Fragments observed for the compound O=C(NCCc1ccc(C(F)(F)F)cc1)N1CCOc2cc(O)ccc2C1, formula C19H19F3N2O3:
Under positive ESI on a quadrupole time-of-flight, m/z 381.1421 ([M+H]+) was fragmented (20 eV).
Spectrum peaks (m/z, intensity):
abundant, 30-100%: 166.0870 | less abundant, 5-30%: 123.0447 149.0604 259.1058 [C12H14F3N2O+] 381.1435 [C19H20F3N2O3+] | low abundance, 0-5%: 192.0666 [C10H10NO3+]
